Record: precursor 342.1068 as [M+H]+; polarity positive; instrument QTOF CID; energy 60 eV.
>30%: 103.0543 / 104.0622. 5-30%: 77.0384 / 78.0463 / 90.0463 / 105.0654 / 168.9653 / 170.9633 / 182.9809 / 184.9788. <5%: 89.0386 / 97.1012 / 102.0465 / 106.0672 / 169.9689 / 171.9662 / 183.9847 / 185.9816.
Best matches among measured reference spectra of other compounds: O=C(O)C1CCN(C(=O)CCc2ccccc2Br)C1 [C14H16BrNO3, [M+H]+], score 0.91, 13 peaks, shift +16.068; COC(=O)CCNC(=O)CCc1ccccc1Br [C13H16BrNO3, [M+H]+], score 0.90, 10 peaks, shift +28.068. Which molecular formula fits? C16H24BrNO2. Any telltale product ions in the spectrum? 77.0384 = phenyl. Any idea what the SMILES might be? CC(C)(C)CC(CO)NC(=O)CCc1ccccc1Br.
